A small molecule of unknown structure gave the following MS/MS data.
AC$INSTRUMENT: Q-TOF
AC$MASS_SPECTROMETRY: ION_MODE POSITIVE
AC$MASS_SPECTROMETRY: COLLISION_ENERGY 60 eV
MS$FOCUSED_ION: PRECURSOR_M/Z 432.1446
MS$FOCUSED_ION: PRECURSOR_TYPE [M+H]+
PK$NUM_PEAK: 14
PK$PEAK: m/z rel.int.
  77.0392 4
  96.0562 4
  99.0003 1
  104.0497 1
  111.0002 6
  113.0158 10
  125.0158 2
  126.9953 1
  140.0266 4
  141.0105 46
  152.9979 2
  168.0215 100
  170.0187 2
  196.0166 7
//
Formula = C20H22ClN5O4
Smiles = O=C(CN1C(=O)COc2ccc(Cl)cc21)Nc1cnn(CC(=O)NC2CCCC2)c1
